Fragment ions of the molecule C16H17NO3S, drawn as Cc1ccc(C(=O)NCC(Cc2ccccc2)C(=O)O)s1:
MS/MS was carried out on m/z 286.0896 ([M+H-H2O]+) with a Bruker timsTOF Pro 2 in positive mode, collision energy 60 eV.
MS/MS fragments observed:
89.040 <2> [C7H5+]
91.054 <42> [C7H7+]
97.010 <22> [C5H5S+]
115.054 <58> [C9H7+]
116.063 <2> [C9H8+]
117.070 <16> [C9H9+]
125.006 <100> [C6H5OS+]
127.004 <6>
Collision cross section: 161.2
